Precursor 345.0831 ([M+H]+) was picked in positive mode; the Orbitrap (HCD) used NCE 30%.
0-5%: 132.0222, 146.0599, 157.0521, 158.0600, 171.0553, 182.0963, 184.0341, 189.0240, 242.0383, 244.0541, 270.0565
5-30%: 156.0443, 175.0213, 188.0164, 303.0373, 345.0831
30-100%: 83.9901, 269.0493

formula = C16H16N4OS2
smiles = Cc1c(-c2nn3c(CSC(C)C)nnc3s2)oc2ccccc12
